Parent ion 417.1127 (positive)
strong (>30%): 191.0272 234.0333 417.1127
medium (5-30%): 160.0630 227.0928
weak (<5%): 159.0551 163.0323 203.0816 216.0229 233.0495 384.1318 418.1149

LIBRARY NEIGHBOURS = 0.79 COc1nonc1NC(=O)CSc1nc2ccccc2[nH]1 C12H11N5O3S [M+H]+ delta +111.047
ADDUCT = [M+H]+
FORMULA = C21H16N6O2S
GROUPS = thioether, benzene ring, pyridine, pyrazole, pyrimidine
SMILES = Cc1ccc(-c2cc3c(=O)[nH]nc(SCc4cc(=O)n5ccccc5n4)n3n2)cc1
INSTRUMENT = Orbitrap ID-X
COLLISION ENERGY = NCE 20%
